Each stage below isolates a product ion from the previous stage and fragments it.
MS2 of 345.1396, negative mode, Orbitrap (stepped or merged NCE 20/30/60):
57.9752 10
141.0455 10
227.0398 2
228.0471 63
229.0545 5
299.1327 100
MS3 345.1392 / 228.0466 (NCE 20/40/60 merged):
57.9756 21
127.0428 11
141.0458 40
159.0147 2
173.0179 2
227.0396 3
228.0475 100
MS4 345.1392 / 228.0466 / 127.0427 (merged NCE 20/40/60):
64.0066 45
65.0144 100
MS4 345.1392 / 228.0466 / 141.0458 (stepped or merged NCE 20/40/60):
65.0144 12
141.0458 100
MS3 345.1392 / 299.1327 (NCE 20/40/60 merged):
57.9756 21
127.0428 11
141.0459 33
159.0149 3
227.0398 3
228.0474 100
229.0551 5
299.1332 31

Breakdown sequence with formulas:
C17H21N4O2S-, minus CH2O2 gives C16H19N4S-
{"adduct": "[M+HCOO]-", "formula": "C16H20N4S", "smiles": "CC(C)CCSc1nnc(-c2c[nH]c3ccccc23)n1C"}
